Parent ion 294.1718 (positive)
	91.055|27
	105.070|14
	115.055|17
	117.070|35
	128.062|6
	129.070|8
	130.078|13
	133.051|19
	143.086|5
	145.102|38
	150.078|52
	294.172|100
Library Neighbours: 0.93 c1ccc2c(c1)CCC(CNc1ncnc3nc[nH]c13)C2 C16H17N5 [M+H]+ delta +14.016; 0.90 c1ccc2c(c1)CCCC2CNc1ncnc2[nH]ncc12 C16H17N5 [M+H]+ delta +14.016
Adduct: [M+H]+
Neutral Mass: 293.1640
Formula: C17H19N5
Fragments: 150.078 C6H8N5+; 145.102 C11H13+; 117.070 C9H9+
Diagnostic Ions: 91.055 = benzyl/tropylium
Smiles: Cn1ncc2c(NC3CCc4ccccc4CC3)ncnc21
Name: 1-methyl-N-{6,7,8,9-tetrahydro-5H-benzo[7]annulen-7-yl}-1H-pyrazolo[3,4-d]pyrimidin-4-amine
Instrument: Bruker timsTOF Pro 2
Collision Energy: 20/40/60 eV combined
Ccs: 169.2
